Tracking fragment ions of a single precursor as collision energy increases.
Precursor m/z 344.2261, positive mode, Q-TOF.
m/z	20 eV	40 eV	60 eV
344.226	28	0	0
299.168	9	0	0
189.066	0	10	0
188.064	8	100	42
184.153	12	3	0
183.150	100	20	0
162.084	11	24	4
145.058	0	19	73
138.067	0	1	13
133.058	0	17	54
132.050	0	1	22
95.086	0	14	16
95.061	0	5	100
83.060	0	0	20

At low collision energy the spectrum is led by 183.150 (C10H19N2O+); at high energy, 95.061 (C5H7N2+) takes over.
adduct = [M+H]+
fragments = 188.064 C7H8F2N3O+, 183.150 C10H19N2O+, 162.084 C6H10F2N3+, 145.058 C6H7F2N2+, 138.067 C6H8N3O+, 133.058 C5H7F2N2+, 132.050 C5H6F2N2+, 95.086 C7H11+
formula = C16H27F2N5O
smiles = CN(C)C1(CNC(=O)NCCc2nccn2C(F)F)CCCCC1
